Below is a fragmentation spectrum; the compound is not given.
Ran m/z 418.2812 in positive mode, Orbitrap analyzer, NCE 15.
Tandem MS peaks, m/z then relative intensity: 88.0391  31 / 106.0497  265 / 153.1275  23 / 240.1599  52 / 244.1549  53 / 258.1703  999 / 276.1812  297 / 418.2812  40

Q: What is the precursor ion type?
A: [M+H]+
Q: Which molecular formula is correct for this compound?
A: C21H39NO7
Q: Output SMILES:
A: CC(C)CCCCC(CC(=O)NC(CO)C(=O)O)OC(=O)CC(O)CCC(C)C
Q: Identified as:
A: 3-hydroxy-2-[[3-(3-hydroxy-6-methylheptanoyl)oxy-8-methylnonanoyl]amino]propanoic acid
